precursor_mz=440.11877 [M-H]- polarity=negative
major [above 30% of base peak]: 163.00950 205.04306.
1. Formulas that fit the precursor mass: C24H19N5O2S (+0.2 ppm), C18H24ClF4N3OS (-1.0 ppm), C13H19ClF3N9O3 (+2.0 ppm), C13H21F2N7O6S (+4.2 ppm), C15H26Cl2FN7OS (-4.6 ppm); 119 CHNOPSFCl formulas within 5 ppm
2. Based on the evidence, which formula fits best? C24H19N5O2S
3. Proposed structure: CC(C(=O)Nc1ccccc1-c1cn2ccccc2n1)n1nc(-c2cccs2)ccc1=O
4. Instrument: Orbitrap ID-X
5. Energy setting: stepped or merged NCE 20/30/60
